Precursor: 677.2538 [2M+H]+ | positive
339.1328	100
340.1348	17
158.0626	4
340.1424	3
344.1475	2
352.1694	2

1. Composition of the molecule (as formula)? C17H17F3N2O2
2. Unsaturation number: 9
3. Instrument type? Bruker timsTOF Pro 2
4. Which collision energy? 40 eV
5. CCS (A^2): 243.8
